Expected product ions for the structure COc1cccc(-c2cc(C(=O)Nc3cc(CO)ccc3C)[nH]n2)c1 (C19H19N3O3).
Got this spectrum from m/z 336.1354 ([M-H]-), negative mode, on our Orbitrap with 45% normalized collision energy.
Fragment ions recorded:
40.0188:9 41.9981:11 65.0140:2 106.0658:6 118.0293:4 130.0532:2 132.0449:8 143.0245:5 158.0479:83 173.0713:100 321.1116:2
